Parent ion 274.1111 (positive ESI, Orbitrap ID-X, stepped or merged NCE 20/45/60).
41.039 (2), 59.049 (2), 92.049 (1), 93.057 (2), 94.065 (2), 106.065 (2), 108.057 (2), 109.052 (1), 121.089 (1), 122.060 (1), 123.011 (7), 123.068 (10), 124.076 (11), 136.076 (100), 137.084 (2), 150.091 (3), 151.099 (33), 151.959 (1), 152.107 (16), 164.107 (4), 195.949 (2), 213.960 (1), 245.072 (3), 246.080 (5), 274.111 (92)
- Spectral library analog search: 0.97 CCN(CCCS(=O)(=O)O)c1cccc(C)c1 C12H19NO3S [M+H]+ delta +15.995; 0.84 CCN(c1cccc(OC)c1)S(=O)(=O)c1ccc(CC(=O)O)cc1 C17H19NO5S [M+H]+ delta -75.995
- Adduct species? [M+H]+
- What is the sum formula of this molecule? C12H19NO4S
- Main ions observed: 246.080 C10H16NO4S+, 164.107 C10H14NO+, 152.107 C9H14NO+, 151.099 C9H13NO+, 136.076 C8H10NO+, 124.076 C7H10NO+, 123.068 C7H9NO+, 123.011 C3H7O3S+
- Structural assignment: CCN(CCCS(=O)(=O)O)c1cccc(OC)c1
